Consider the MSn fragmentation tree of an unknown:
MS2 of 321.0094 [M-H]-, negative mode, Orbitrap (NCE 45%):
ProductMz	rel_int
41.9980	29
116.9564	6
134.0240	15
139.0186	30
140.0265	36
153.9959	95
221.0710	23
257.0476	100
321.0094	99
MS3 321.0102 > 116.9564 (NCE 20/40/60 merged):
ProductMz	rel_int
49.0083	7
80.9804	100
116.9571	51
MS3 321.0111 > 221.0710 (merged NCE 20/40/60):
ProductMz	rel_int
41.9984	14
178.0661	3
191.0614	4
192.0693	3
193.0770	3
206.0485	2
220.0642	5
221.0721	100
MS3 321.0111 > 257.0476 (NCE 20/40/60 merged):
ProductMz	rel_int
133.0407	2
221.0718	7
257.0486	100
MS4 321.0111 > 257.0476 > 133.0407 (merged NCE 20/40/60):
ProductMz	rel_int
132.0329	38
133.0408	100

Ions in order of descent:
C14H10ClN2O3S- -(ClHO2S)-> C14H9N2O-
C14H10ClN2O3S- -(O2S)-> C14H10ClN2O- -(C7H5Cl)-> C7H5N2O-
- Composition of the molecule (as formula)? C14H11ClN2O3S
- Name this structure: 2-(3-chloro-4-methylphenyl)-3,4-dihydro-2H-1lambda6,2,4-benzothiadiazine-1,1,3-trione
- Structure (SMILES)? O=C1Nc2ccccc2S(=O)(=O)N1c1ccc(C)c(Cl)c1
